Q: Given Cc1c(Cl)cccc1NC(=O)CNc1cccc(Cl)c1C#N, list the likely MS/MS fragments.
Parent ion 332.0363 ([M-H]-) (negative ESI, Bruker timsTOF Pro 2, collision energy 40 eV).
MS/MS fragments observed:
102.0370[2]
129.0471[13]
135.9962[40]
140.0278[100]
151.0064[32]
155.0253[2]
165.0226[12]
191.0005[3]
